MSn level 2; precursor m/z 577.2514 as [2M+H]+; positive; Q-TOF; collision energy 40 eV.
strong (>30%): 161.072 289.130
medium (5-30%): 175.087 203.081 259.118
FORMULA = C14H16N4O3
SMILES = COCc1noc(CCc2c(C)[nH]c(=O)c(C#N)c2C)n1
